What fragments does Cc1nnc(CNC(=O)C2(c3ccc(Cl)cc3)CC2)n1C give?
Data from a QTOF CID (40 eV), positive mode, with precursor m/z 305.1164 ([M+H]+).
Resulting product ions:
strong (>30%): 115.0545 [C9H7+] 116.0621 [C9H8+] 151.0313 [C9H8Cl+]
medium (5-30%): 98.0713 [C4H8N3+] 110.0714 [C5H8N3+]
